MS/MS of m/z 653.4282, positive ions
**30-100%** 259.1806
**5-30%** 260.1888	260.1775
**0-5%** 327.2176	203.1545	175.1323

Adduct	[2M+H]+
Formula	C19H26N4O
Fragments	259.1806 C16H23N2O+
Smiles	O=C(CCCn1ccnc1)Nc1cccc(N2CCCCCC2)c1
Instrument	Bruker timsTOF Pro 2
Collision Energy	60 eV
Ccs	250.9
